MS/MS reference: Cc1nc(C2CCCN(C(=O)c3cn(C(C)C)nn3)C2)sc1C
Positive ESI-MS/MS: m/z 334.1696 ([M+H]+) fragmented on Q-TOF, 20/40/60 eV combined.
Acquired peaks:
strong (>30%): 306.164 334.170
medium (5-30%): 112.076 124.113 140.053 180.084 195.095 223.090
